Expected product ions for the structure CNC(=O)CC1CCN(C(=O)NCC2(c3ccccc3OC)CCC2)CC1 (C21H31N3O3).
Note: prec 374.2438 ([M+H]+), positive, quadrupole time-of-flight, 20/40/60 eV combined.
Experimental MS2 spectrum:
374.2446 996
200.1401 40
183.1136 292
175.1126 105
157.1345 999
152.0712 28
140.1078 194
126.0920 881
121.0656 225
91.0551 117
83.0861 49
83.0498 48
82.0659 333
CCS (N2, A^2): 187.1
